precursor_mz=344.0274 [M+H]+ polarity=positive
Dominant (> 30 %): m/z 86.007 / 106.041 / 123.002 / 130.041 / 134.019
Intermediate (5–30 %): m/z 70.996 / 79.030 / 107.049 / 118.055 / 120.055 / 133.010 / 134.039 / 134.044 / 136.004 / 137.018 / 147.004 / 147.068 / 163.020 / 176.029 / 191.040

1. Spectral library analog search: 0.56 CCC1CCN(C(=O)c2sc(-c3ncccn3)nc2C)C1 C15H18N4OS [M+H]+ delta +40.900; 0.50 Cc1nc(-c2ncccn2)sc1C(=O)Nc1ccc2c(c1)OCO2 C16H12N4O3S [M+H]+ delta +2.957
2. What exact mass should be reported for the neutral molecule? 343.0198
3. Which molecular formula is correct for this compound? C14H9N5O2S2
4. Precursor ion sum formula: C14H10N5O2S2+
5. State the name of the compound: 3-{[2-(pyrimidin-2-yl)-1,3-thiazol-4-yl]methyl}-5-(thiophen-2-yl)-2,3-dihydro-1,3,4-oxadiazol-2-one
6. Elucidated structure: O=c1oc(-c2cccs2)nn1Cc1csc(-c2ncccn2)n1
7. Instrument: Bruker timsTOF Pro 2
8. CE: 60 eV
9. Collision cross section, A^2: 235.7
